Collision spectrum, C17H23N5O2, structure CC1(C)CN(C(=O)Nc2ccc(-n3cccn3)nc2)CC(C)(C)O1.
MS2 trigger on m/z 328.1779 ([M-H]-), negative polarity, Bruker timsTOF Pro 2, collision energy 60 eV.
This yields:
+++ (> 30 %): 159.0665 [C8H7N4-], 158.0595, 158.0338
++ (5–30 %): 134.0342 [C6H4N3O-], 126.0913 [C7H12NO-], 107.0493 [C7H7O-], 71.0503 [C4H7O-], 65.0141 [C3HN2-]
